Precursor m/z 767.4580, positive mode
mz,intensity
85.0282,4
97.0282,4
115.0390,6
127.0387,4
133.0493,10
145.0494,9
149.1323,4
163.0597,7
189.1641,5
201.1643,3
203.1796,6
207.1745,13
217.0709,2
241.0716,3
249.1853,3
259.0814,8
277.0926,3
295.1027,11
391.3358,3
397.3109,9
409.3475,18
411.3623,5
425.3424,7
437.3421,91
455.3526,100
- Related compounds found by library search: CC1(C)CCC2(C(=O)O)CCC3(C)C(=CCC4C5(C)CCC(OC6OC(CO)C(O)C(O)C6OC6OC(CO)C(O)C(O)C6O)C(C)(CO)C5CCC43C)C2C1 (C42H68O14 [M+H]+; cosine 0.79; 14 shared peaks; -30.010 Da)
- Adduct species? [M+H]+
- State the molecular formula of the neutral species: C41H66O13
- Write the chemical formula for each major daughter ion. 455.3526 C30H47O3+; 437.3421 C30H45O2+; 409.3475 C29H45O+; 295.1027 C11H19O9+; 207.1745 C14H23O+
- Compound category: Lipids and lipid-like molecules > Prenol lipids > Triterpenoids
- Best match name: Cauloside C
- Structure, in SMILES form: CC1(C)CCC2(C(=O)O)CCC3(C)C(=CCC4C5(C)CCC(OC6OCC(O)C(O)C6OC6OC(CO)C(O)C(O)C6O)C(C)(CO)C5CCC43C)C2C1
- Taxa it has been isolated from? Hedera taurica, Caulophyllum thalictroides, among others
- Which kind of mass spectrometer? Orbitrap ID-X
- Which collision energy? NCE 15%
